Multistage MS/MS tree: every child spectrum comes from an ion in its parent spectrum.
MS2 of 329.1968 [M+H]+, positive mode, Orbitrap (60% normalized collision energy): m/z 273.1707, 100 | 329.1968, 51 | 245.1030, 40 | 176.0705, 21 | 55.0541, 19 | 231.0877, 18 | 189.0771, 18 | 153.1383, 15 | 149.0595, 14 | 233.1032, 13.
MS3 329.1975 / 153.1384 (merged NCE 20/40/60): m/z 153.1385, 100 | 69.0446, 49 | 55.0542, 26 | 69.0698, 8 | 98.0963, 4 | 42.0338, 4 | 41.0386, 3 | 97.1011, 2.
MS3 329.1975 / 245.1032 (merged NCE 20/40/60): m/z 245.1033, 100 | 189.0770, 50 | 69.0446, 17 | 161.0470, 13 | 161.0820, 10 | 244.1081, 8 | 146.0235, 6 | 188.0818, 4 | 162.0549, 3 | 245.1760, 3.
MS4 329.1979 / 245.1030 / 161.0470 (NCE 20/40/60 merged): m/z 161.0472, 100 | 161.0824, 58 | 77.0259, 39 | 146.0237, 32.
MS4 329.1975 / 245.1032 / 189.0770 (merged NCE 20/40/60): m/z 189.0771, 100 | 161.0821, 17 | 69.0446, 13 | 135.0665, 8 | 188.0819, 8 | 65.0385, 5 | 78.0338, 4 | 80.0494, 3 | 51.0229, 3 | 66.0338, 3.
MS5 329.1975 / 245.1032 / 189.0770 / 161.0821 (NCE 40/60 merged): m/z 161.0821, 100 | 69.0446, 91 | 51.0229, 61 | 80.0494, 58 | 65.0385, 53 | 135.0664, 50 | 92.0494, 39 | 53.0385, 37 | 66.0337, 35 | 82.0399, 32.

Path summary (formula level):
C18H25N4O2+, minus C6H12 gives C12H13N4O2+, minus C3H4O gives C9H9N4O+, minus CO gives C8H9N4+
From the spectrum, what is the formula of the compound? C18H24N4O2
Deduced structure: CC1CCN(c2nnc(-c3ccc4c(c3)OCCO4)n2C)CC1C
